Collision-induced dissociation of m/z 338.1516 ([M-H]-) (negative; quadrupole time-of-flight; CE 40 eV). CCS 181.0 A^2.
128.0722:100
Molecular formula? C19H21N3O3
Key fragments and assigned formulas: 128.0722 C6H10NO2-
How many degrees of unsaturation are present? 11
Enter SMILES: O=C(O)C1CCN(C(=O)NCc2cccc(-c3ccccn3)c2)CC1
